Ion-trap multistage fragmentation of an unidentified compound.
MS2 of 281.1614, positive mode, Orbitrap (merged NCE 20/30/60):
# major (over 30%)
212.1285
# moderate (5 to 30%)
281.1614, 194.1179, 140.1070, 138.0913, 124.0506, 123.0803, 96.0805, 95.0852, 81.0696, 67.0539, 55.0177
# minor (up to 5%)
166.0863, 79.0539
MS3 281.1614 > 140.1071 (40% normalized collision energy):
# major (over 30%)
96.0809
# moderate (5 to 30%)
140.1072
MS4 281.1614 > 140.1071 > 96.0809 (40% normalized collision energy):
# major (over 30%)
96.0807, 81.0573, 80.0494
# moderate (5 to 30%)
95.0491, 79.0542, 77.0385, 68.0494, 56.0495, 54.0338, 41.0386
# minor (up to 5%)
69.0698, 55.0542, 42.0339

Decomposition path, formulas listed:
C13H21N4O3+ -(C5H7N3O2)-> C8H14NO+ -(C2H4O)-> C6H10N+
{"adduct": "[M+H]+", "formula": "C13H20N4O3", "smiles": "O=C(O)CCC1CCCN(C(=O)CCn2cncn2)C1"}
